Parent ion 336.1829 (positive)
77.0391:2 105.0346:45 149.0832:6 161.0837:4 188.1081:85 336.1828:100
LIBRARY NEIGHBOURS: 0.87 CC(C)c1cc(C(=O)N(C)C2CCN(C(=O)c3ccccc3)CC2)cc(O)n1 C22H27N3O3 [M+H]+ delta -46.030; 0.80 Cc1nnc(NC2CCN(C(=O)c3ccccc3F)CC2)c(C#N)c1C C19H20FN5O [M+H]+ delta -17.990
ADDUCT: [M+H]+
FORMULA: C19H21N5O
SMILES: CN(c1ncnn2cccc12)C1CCN(C(=O)c2ccccc2)CC1
INSTRUMENT: Bruker timsTOF Pro 2
COLLISION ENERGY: 20 eV
CCS: 178.2
